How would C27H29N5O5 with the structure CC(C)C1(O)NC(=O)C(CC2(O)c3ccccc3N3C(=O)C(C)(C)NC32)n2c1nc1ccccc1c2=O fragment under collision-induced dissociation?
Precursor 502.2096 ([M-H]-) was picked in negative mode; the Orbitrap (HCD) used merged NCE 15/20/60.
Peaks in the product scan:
# m/z | Abund | assignment
268.1077 | 100 | C15H14N3O2-
484.1964 | 59 | C27H26N5O4-
225.0535 | 58 | 
227.0817 | 41 | C13H11N2O2-
197.0587 | 34 | 
145.0402 | 34 | C8H5N2O-
240.1133 | 33 | C14H14N3O-
184.0761 | 18 | C12H10NO-
240.0773 | 9 | C13H10N3O2-
184.0272 | 6 | 
170.0356 | 5 | C9H4N3O-
210.0302 | 5 | C11H4N3O2-
239.0692 | 4 | 
199.0508 | 3 | C11H7N2O2-
214.0980 | 3 | C12H12N3O-
226.0614 | 3 | C12H8N3O2-
199.0865 | 2 | C12H11N2O-
41.9980 | 2 | CNO-
146.0438 | 2 | 
